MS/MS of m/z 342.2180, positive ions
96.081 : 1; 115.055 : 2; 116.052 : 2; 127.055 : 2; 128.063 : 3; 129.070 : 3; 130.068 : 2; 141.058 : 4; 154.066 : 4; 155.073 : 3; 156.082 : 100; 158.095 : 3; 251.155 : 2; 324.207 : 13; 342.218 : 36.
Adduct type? [M+H]+. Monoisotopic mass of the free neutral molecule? 341.2103. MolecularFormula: C20H27N3O2. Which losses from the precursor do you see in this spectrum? H2O (water) to 324.207. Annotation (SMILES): Cc1ccc2cc(CN3CCCC(O)(CC(=O)N(C)C)C3)ccc2n1. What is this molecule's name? 2-{3-hydroxy-1-[(2-methylquinolin-6-yl)methyl]piperidin-3-yl}-N,N-dimethylacetamide. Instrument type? Bruker timsTOF Pro 2. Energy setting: 20/40/60 eV combined. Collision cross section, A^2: 187.0.
